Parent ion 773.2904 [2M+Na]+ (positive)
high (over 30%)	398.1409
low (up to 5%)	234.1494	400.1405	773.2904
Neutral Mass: 375.1504
Formula: C20H25NO4S
Smiles: CC1CCC(N(C)C(=O)c2occc2CS(=O)(=O)c2ccccc2)CC1
Instrument: Bruker timsTOF Pro 2
Collision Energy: 20/40/60 eV combined
Ccs: 277.3
